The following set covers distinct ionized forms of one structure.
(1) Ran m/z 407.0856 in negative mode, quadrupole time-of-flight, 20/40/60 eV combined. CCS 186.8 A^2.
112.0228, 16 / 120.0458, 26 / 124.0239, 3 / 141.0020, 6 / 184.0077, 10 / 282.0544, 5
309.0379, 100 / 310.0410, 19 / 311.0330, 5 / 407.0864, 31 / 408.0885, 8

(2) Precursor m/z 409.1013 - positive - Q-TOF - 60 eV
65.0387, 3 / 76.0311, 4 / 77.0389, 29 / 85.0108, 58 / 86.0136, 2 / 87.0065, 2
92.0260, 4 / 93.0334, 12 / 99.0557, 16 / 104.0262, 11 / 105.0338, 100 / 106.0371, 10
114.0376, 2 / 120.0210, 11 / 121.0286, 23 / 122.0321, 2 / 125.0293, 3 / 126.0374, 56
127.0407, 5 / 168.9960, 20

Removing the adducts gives 408.0929 from 407.0856 as [M-H]-; 408.0940 from 409.1013 as [M+H]+.
Question: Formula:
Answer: C17H20N4O4S2
Question: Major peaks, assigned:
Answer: from the [M-H]- precursor, 309.0379 C13H13N2O3S2-; 184.0077 C7H6NO3S-; 141.0020 C6H5O2S-; 120.0458 C7H6NO-; 112.0228 C5H6NS-
Question: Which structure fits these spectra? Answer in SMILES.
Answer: Cc1nc(CCNC(=O)c2cccc(S(=O)(=O)N3CCNC(=O)C3)c2)cs1
